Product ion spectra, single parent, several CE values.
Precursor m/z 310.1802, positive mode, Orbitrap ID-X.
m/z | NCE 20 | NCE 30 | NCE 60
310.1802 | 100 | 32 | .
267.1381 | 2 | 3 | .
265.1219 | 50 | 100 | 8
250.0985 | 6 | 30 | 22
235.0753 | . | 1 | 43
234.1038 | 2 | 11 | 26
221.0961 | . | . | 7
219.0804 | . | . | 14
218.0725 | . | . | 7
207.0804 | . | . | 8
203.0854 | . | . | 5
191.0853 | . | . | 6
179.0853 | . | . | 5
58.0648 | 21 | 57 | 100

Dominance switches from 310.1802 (C20H24NO2+) to 58.0648 (C3H8N+) across the collision energy range.
{"adduct": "[M]+", "formula": "C20H24NO2+", "smiles": "COc1cc2c3c(c1OC)-c1ccccc1CC3[N+](C)(C)CC2", "name": "N-Methylnuciferine"}
